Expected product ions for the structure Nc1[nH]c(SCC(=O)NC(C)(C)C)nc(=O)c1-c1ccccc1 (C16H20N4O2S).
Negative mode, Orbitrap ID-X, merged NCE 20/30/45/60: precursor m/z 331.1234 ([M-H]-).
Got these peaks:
57.975(23.4%);116.050(47.2%);141.045(12.2%);201.077(13.1%);218.039(16.8%);232.054(22.3%);257.140(51.0%);331.123(100.0%)
